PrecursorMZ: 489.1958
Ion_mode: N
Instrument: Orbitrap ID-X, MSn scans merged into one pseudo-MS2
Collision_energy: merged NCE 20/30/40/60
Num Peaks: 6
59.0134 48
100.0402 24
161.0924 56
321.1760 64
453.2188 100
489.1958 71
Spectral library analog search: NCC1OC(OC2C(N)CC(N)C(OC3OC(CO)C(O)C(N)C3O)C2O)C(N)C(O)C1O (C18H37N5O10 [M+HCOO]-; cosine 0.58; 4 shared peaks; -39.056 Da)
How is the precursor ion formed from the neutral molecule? [M+Cl]-
What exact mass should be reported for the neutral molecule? 454.2275
What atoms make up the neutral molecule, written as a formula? C17H34N4O10
Which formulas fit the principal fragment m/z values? 453.2188 C17H33N4O10-; 321.1760 C12H25N4O6-; 161.0924 C6H13N2O3-
Biosynthetic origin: Carbohydrates > Polyols > Amino cyclitols
Best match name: ribostamycin
Best-matching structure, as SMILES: NCC1OC(OC2C(N)CC(N)C(O)C2OC2OC(CO)C(O)C2O)C(N)C(O)C1O
Source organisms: Streptomyces ribosidificus, Streptomyces fradiae
